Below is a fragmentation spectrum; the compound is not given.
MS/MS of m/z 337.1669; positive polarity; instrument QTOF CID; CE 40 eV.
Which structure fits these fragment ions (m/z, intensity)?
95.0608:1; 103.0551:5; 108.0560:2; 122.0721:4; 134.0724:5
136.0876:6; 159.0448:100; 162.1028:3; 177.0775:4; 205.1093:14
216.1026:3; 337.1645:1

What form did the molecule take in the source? [M+H]+. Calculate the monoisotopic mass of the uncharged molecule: 336.1586. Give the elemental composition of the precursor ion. C19H21N4O2+. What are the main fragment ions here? 216.1026 C13H14NO2+; 205.1093 C10H13N4O+; 177.0775 C8H9N4O+; 159.0448 C10H7O2+; 136.0876 C7H10N3+; 134.0724 C7H8N3+; 122.0721 C6H8N3+; 103.0551 C8H7+. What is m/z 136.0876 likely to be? C7H10N3+. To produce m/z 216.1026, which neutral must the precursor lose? C6H7N3. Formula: C19H20N4O2. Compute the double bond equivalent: 12. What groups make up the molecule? amide; aniline nitrogen; benzene ring; furan. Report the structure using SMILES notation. c1ccnnc1N1CCCN(C(=O)c2oc3ccccc3c2C)CC1. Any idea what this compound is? 1-(3-methyl-1-benzofuran-2-carbonyl)-4-(pyridazin-3-yl)-1,4-diazepane.
